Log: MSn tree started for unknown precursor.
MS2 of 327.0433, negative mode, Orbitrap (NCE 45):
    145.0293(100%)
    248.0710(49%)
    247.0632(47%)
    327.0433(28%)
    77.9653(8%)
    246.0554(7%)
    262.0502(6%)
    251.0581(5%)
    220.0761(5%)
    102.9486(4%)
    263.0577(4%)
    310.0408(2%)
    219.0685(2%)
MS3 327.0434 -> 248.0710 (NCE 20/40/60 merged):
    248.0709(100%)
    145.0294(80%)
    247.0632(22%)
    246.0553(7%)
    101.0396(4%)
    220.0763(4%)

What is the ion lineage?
C16H11N2O4S- -(HNO2S)-> C16H10NO2-
Question: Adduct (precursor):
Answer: [M-H]-
Question: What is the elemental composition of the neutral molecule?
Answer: C16H12N2O4S
Question: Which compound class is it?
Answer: Naphthoquinones
Question: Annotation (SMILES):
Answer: NS(=O)(=O)c1ccc(NC2=CC(=O)c3ccccc3C2=O)cc1
